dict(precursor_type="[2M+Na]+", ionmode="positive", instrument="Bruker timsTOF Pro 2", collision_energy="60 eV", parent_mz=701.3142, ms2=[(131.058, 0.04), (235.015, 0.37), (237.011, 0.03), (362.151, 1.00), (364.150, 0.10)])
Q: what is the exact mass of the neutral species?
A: 339.1617
Q: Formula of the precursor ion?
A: C32H50N6NaO6S2+
Q: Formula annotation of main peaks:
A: 131.058 C6H8N2Na+
Q: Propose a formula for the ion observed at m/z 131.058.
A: C6H8N2Na+
Q: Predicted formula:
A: C16H25N3O3S
Q: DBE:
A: 6
Q: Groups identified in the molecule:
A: amide, sulfone, imidazole, long alkyl chain
Q: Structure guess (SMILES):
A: O=C(CS(=O)(=O)c1nccn1C1CC1)NC1CCCCCCC1
